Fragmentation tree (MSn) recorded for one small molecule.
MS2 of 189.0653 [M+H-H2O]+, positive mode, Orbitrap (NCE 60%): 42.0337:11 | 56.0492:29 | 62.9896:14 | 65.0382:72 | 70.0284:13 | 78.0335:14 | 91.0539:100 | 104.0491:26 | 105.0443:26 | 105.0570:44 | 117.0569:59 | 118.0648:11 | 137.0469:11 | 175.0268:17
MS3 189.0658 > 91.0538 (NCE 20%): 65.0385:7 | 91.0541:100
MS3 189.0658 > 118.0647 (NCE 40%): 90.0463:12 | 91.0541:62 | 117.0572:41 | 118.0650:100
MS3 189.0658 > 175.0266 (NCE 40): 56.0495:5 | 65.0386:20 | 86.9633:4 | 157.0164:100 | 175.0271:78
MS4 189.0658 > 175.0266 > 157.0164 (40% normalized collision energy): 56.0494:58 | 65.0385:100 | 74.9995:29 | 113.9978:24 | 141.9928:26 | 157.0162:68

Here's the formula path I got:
C10H9N2O2+ -(C2HNO2)-> C8H8N+
formula	C10H10N2O3
smiles	O=C(O)c1cccc(N2CCNC2=O)c1
